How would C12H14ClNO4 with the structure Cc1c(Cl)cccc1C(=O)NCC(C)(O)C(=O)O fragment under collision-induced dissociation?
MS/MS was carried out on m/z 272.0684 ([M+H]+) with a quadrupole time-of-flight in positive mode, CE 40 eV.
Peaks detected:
89.0389  0.069 "C7H5+"
98.9998  0.040
125.0155  1.000 "C7H6Cl+"
153.0105  0.691 "C8H6ClO+"
CCS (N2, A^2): 159.0
